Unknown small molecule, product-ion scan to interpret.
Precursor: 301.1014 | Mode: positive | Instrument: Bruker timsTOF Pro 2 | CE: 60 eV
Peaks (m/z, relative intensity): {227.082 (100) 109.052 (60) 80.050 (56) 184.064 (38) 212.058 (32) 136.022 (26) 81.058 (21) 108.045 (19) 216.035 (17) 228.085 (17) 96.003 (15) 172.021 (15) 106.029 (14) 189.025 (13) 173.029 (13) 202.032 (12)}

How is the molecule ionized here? [M+H]+
Molecular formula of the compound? C16H16N2O2S
Key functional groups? amide; thioether; benzene ring; pyridine
Predicted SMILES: CC1CN(C(=O)c2ccc(=O)n(C)c2)c2ccccc2S1
